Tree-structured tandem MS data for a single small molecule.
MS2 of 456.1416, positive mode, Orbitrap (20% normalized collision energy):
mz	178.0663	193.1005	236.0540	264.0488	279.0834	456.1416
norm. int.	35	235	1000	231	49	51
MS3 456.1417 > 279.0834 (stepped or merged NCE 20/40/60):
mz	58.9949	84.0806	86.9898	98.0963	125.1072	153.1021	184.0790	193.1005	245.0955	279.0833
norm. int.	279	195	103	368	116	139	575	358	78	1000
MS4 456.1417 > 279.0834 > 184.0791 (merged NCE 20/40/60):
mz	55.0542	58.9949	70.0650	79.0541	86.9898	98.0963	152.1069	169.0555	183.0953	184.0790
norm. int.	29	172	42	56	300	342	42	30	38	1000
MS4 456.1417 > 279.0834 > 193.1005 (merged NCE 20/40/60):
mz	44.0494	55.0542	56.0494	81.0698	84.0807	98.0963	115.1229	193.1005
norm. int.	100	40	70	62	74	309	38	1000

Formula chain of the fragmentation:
C20H27FN3O4S2+ -(C10H8FNO)-> C10H19N2O3S2+ -(CH5NO2S)-> C9H14NOS+
C20H27FN3O4S2+ -(C10H8FNO)-> C10H19N2O3S2+ -(C3H2OS)-> C7H17N2O2S+
{"adduct": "[M+H]+", "formula": "C20H26FN3O4S2", "smiles": "CS(=O)(=O)NCC1CCCCN1C(=O)C1CSC2(c3ccc(F)cc3)CCC(=O)N12"}
